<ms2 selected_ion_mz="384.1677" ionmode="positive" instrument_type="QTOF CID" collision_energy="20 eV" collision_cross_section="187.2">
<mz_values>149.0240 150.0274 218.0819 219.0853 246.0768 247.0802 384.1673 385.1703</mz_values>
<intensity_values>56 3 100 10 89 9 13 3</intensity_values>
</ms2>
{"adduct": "[M+H]+", "formula": "C19H21N5O4", "fragments": "246.0768 C14H8N5+; 218.0819 C12H12NO3+; 149.0240 C8H5O3+", "rdbe": "12", "smiles": "Cc1nc2n(n1)CCN(C(=O)C1CCCN1C(=O)c1ccc3c(c1)OCO3)C2", "name": "1-(1,3-dioxaindane-5-carbonyl)-2-{2-methyl-5H,6H,7H,8H-[1,2,4]triazolo[1,5-a]pyrazine-7-carbonyl}pyrrolidine"}
